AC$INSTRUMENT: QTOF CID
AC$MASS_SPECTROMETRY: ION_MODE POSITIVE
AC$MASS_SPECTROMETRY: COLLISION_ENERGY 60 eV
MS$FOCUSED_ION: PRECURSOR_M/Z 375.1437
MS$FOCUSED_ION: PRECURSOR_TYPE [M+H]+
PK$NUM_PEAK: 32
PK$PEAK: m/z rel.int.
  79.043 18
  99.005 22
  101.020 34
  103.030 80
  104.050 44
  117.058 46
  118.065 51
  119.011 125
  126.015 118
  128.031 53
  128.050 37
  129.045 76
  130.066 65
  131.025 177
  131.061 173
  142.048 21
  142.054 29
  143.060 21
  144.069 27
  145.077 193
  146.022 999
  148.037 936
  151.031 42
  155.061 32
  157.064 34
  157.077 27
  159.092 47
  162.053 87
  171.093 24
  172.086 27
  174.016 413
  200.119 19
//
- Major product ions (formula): 174.016 C7H3F3NO+; 159.092 C10H11N2+; 148.037 C6H5F3N+; 146.022 C6H3F3N+; 131.025 C7H3N2O+; 129.045 C8H5N2+; 126.015 C6H2F2N+; 118.065 C8H8N+
- what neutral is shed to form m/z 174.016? C12H15N3
- Give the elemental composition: C19H17F3N4O
- Which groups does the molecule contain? amide; aniline nitrogen; nitrile; benzene ring; pyridine; trifluoromethyl
- Structure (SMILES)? N#Cc1ccccc1N1CCCN(C(=O)c2ccncc2C(F)(F)F)CC1
- Name: 2-{4-[3-(trifluoromethyl)pyridine-4-carbonyl]-1,4-diazepan-1-yl}benzonitrile
